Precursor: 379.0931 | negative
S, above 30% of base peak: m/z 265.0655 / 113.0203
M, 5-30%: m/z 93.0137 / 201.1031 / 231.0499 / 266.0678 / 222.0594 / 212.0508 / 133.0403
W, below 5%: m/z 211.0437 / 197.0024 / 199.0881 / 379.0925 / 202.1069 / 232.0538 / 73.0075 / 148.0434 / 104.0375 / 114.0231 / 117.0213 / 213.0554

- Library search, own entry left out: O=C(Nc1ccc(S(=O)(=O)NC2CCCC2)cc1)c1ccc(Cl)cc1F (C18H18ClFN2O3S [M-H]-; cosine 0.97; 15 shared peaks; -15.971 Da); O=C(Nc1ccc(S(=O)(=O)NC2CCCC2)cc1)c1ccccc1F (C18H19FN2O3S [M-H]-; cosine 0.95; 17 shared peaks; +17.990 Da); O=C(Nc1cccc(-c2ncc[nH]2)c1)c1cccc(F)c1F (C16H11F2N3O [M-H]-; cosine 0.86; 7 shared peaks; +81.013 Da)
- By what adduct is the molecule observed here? [M-H]-
- If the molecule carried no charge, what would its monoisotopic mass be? 380.1006
- Formulas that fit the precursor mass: C18H18F2N2O3S (-0.6 ppm), C18H21ClF4S (+4.0 ppm), C9H26ClN6O2PS2 (+5.0 ppm), C14H20ClF2N4O2P (+6.1 ppm), C15H18Cl2N8 (-7.3 ppm); 169 CHNOPSFCl formulas within 10 ppm
- What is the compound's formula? C18H18F2N2O3S
- Give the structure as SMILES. O=C(Nc1ccc(S(=O)(=O)NC2CCCC2)cc1)c1ccc(F)cc1F
- Instrument: Bruker timsTOF Pro 2
- Collision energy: 40 eV
- Collision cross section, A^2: 191.4
